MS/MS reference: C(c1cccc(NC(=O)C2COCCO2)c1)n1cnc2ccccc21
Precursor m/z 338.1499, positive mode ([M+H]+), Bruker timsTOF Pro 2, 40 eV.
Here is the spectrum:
> 30 %	106.0654 [C7H8N+] / 120.0811 [C8H10N+] / 132.0812 [C9H10N+] / 134.0605 [C8H8NO+] / 148.0760 [C9H10NO+] / 175.0758 [C11H11O2+] / 192.1024 [C11H14NO2+]
5–30 %	73.0286 [C3H5O2+] / 87.0442 [C4H7O2+] / 91.0545 [C7H7+] / 103.0542 / 105.0700 / 108.0814 [C7H10N+] / 113.0238 [C5H5O3+] / 130.0657 [C9H8N+] / 142.0654 [C10H8N+] / 160.0760 [C10H10NO+] / 162.0916 [C10H12NO+] / 220.0973 [C12H14NO3+]
